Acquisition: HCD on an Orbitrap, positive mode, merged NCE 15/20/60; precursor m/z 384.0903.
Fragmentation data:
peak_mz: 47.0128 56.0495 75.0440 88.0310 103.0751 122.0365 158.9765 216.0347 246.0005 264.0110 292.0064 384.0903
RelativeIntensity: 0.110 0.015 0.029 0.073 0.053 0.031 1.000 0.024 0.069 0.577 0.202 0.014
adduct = [M+H]+
formula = C15H24Cl2NO4P
smiles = CCOC(OCC)P(=O)(O)CCCNCc1ccc(Cl)c(Cl)c1
